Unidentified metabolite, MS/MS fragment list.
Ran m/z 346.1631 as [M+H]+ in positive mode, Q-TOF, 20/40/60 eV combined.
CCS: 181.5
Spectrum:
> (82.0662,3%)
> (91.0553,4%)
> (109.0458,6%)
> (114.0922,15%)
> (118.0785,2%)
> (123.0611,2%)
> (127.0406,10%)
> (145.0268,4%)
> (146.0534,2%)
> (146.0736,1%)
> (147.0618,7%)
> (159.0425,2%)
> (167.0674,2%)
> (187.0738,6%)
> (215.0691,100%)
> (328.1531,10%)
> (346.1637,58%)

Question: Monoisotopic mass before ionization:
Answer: 345.1552
Question: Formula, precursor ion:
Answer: C17H23F3NO3+
Question: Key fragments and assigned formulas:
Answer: 328.1531 C17H21F3NO2+, 215.0691 C13H11O3+, 187.0738 C10H10F3+, 127.0406 C6H7O3+, 114.0922 C6H12NO+
Question: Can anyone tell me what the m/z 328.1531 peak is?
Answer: C17H21F3NO2+
Question: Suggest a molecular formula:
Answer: C17H22F3NO3
Question: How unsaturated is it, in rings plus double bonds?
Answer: 6
Question: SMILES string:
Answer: COC1CC(CO)N(C(=O)c2ccc(C(C)(C)C(F)(F)F)cc2)C1
